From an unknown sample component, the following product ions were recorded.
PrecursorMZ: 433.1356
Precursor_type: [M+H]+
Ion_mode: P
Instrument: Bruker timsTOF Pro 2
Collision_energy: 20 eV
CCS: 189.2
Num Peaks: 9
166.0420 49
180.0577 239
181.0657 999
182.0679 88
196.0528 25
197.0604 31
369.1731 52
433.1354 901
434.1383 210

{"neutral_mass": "432.1274", "precursor_ion": "C22H26ClN2O3S+", "fragments": "180.0577 C10H11ClN+, 166.0420 C9H9ClN+", "formula": "C22H25ClN2O3S", "rdbe": "11", "groups": "amide; aniline nitrogen; sulfonamide; benzene ring; aryl chloride", "smiles": "CC1(C)CN(S(=O)(=O)c2ccc3c(c2)CCN(C(C)=O)CC3)c2cccc(Cl)c21"}
